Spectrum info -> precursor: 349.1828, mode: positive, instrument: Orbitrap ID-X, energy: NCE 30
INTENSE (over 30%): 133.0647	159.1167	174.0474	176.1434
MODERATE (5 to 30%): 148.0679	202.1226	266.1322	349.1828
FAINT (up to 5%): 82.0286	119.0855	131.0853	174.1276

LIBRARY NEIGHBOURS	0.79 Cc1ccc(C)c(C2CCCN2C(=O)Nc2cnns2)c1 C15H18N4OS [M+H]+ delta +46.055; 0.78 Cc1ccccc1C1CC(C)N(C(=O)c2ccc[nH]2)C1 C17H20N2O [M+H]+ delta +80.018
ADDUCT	[M+H]+
NEUTRAL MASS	348.1762
FORMULA	C18H22F2N4O
SMILES	Cc1cc(C)cc(C2CCN(C(=O)Nc3cnn(CC(F)F)c3)C2)c1
